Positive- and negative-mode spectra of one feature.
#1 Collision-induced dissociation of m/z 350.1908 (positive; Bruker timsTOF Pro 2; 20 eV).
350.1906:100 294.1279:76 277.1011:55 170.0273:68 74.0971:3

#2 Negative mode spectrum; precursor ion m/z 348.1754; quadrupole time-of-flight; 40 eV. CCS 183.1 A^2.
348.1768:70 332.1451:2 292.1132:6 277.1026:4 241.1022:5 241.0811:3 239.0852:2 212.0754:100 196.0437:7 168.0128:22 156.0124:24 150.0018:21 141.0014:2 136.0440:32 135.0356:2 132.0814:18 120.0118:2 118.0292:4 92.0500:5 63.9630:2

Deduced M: 349.1835 from 350.1908 as [M+H]+; 349.1827 from 348.1754 as [M-H]-.
{"formula": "C18H27N3O2S", "fragments": "from the [M-H]- precursor, 212.0754 C10H14NO2S-, 168.0128 C7H6NO2S-, 156.0124 C6H6NO2S-, 150.0018 C7H4NOS-, 136.0440 C4H10NO2S-", "smiles": "CC(C)(C)NS(=O)(=O)c1ccccc1CNC1CCCC(C#N)C1"}
